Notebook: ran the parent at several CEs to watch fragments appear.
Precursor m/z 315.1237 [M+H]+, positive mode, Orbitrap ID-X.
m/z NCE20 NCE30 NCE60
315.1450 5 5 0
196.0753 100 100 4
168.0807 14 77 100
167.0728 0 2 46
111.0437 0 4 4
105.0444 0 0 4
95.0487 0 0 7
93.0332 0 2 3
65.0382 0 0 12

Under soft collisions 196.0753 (C13H10NO+) leads; under hard collisions 168.0807 (C12H10N+) leads.
Molecular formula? C19H14N4O. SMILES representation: O=C(N(c1ccccc1)c1ccccc1)n1nnc2ccccc21.
